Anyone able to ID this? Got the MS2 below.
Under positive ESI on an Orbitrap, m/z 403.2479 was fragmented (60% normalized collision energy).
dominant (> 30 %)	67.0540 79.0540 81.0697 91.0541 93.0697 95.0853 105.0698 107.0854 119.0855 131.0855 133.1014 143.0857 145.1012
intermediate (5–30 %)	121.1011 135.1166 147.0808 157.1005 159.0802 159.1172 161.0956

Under [M+H]+, neutral M equals 403.2479 - 1.0073 = 402.2406 Da.
With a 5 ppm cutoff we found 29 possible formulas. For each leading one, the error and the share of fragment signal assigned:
C24H34O5 0.0 ppm, 100%
C25H38S2 -2.2 ppm, 93%
C15H28F2N10O -2.3 ppm, 100%
C25H30N4O -3.3 ppm, 100%
C25H35FOS +3.4 ppm, 100%
Rather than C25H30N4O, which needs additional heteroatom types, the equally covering C24H34O5 is selected (0.0 ppm, RDBE 8).
So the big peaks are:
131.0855 C10H11+, loss of C14H24O5
107.0854 C8H11+, loss of C16H24O5
105.0698 C8H9+, loss of C16H26O5
93.0697 C7H9+, loss of C17H26O5
91.0541 C7H7+, loss of C17H28O5
81.0697 C6H9+, loss of C18H26O5
79.0540 C6H7+, loss of C18H28O5
Answer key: Gamabufotalin (C24H34O5); SMILES CC12CCC(O)CC1CCC1C2C(O)CC2(C)C(c3ccc(=O)oc3)CCC12O
Based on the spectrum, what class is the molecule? Steroids and steroid derivatives / Steroid lactones
